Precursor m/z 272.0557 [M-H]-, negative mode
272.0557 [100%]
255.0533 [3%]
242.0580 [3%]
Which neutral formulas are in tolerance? C9H12ClN5O3 (+0.4 ppm), C8H12N5O4P (+1.0 ppm), C14H11NO5 (-2.7 ppm), C6H13ClFN5O4 (-3.8 ppm); 12 CHNOPSFCl formulas within 5 ppm. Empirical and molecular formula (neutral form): C14H11NO5. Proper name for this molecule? Tolcapone. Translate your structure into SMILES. c1(C(=O)c2ccc(C)cc2)cc(O)c(O)c([N+](=O)[O-])c1. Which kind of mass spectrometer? Orbitrap ID-X. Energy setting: NCE 20%.
